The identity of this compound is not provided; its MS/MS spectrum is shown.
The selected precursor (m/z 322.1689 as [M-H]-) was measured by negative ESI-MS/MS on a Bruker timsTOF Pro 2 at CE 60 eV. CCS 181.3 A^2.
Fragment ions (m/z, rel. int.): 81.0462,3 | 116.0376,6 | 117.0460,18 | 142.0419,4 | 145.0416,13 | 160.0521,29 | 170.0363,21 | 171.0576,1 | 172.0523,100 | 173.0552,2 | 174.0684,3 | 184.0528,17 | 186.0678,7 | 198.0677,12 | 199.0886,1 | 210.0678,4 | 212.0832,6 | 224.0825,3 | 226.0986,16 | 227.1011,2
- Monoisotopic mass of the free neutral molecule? 323.1746
- Any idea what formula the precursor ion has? C18H20N5O-
- Note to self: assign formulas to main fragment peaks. 226.0986 C13H12N3O-, 198.0677 C11H8N3O-, 184.0528 C10H6N3O-, 172.0523 C9H6N3O-, 170.0363 C9H4N3O-, 160.0521 C8H6N3O-, 145.0416 C8H5N2O-, 117.0460 C7H5N2-
- Which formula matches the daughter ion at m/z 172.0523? C9H6N3O-
- The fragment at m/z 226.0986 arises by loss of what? C5H8N2
- Give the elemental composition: C18H21N5O
- Compute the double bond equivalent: 11
- Identify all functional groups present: aniline nitrogen; benzene ring; piperidine; imidazole; pyrimidine
- Write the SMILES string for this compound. Cn1ccnc1CC1CCN(c2nc3ccccc3c(=O)[nH]2)CC1
